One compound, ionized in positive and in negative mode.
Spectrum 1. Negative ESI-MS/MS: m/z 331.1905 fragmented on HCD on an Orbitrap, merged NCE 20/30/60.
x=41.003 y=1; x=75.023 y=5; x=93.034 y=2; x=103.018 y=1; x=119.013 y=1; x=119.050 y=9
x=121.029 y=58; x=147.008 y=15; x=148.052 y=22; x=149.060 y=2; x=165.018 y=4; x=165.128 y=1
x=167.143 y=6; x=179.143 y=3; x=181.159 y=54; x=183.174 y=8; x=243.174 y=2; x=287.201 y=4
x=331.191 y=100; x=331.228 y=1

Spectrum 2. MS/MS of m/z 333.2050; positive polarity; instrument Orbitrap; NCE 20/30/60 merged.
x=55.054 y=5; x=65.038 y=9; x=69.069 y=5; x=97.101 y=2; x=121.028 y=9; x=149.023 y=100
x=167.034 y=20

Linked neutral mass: 332.1978 from 331.1905 as [M-H]-, 332.1977 from 333.2050 as [M+H]+
1. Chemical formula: C20H28O4
2. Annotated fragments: from the [M-H]- precursor, 181.159 C12H21O-, 148.052 C9H8O2-, 147.008 C8H3O3-, 121.029 C7H5O2-, 119.050 C8H7O-
3. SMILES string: C(=O)(OC(C)C1CCC(CCCC)CC1)c1ccccc1C(=O)O
